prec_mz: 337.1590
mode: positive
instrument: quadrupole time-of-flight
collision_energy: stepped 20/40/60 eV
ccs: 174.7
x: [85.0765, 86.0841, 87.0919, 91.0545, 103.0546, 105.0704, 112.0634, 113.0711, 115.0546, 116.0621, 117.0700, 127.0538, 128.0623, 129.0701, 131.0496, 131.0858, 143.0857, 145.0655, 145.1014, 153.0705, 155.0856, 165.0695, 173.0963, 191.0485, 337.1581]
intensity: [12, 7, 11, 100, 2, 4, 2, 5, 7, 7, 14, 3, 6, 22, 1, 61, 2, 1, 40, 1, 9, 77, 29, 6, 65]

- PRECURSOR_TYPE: [M+H]+
- Neutral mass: 336.1508
- Formula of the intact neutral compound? C17H24N2O3S
- Give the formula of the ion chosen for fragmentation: C17H25N2O3S+
- What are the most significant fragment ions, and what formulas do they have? 173.0963 C12H13O+; 165.0695 C5H13N2O2S+; 145.1014 C11H13+; 131.0858 C10H11+; 129.0701 C10H9+; 117.0700 C9H9+; 91.0545 C7H7+; 85.0765 C4H9N2+
- From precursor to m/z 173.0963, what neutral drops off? C5H12N2O2S
- List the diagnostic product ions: 91.0545 = benzyl/tropylium
- DBE: 7
- Groups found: amide; sulfonamide; benzene ring; piperazine
- Top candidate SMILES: CS(=O)(=O)N1CCN(C(=O)CC2CC2Cc2ccccc2)CC1
- Give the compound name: rac-2-[(1R,2R)-2-benzylcyclopropyl]-1-(4-methanesulfonylpiperazin-1-yl)ethan-1-one
